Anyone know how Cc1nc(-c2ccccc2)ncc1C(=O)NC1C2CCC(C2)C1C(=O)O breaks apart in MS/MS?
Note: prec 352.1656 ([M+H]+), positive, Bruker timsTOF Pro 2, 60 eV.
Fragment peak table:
94.0299 : 999
197.0716 : 752 C12H9N2O+
142.0657 : 460
169.0766 : 419 C11H9N2+
115.0548 : 186
104.0506 : 177 C7H6N+
240.0765 : 82 C13H10N3O2+
171.0926 : 56 C11H11N2+
Collision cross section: 190.2
